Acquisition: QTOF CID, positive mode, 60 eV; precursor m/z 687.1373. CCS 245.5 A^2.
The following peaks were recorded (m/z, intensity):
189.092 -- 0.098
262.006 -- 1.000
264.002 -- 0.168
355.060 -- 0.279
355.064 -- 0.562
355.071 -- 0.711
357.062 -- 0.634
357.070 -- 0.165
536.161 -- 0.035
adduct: [2M+Na]+
neutral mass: 332.0750
formula: C17H17ClN2OS
groups: amide; thioether; benzene ring; pyridine; aryl chloride
smiles: O=C(CSCc1ccccn1)NC1CC1c1ccccc1Cl
